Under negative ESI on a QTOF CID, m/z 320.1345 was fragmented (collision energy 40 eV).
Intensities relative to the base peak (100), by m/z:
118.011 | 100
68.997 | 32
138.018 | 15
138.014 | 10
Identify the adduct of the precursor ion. [M-H]-. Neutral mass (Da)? 321.1413. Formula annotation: C12H18F3N5O2. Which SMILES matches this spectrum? COC1CC(c2nncn2C)N(C(=O)NC(C)C(F)(F)F)C1.
